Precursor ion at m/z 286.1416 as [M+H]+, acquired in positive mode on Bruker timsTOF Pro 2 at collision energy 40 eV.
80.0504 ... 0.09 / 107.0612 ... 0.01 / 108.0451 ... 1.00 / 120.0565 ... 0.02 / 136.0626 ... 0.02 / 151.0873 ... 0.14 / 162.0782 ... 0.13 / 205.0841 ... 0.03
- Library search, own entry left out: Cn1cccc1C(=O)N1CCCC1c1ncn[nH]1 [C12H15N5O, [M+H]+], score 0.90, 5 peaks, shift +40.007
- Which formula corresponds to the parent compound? C13H15N7O
- Structural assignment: Cn1cccc1C(=O)NCCNc1ncc2[nH]ncc2n1
